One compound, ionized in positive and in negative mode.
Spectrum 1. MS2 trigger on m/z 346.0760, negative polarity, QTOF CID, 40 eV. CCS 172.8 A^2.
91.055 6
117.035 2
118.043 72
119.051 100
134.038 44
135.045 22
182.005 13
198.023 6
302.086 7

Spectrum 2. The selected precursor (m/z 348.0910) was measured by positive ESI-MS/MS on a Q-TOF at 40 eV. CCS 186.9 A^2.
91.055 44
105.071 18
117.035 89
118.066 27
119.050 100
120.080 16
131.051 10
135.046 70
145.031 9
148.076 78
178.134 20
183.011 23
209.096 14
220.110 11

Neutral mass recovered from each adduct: 347.0833 from 346.0760 as [M-H]-; 347.0837 from 348.0910 as [M+H]+.
1. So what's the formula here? C17H17NO5S
2. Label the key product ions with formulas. from the [M+H]+ precursor, 148.076 C9H10NO+; 119.050 C8H7O+; 118.066 C8H8N+; 117.035 C8H5O+; 91.055 C7H7+
3. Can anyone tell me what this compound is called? 3-[2-(2,3-dihydro-1-benzofuran-5-sulfonamido)ethyl]benzoic acid
4. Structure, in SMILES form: C(=O)(O)c1cccc(CCNS(=O)(=O)c2ccc3c(c2)CCO3)c1
